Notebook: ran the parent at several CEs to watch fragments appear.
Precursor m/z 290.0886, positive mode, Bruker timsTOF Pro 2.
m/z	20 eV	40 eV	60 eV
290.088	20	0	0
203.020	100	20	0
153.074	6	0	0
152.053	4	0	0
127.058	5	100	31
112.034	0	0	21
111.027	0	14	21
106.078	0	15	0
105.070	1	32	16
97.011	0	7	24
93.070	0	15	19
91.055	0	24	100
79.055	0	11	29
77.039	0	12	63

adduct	[M+H]+
formula	C12H19NO3S2
smiles	CC(C)(C)c1ccc(S(=O)(=O)N2CC(C)(O)C2)s1
name	1-[(5-tert-butylthiophen-2-yl)sulfonyl]-3-methylazetidin-3-ol
